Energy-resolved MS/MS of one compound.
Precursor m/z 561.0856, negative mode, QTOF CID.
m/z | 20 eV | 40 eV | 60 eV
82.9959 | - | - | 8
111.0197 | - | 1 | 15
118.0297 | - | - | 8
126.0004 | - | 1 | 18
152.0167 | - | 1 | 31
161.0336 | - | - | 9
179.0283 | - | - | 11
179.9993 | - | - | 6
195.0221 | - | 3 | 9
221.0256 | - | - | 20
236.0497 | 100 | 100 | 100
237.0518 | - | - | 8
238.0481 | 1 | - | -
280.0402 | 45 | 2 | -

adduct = [2M-H]-
fragments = 236.0497 C10H10N3O2S-, 152.0167 C7H6NOS-, 126.0004 C5H4NOS-
formula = C11H11N3O4S
smiles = Cc1noc(C(C)NC(=O)c2ccc(C(=O)O)s2)n1
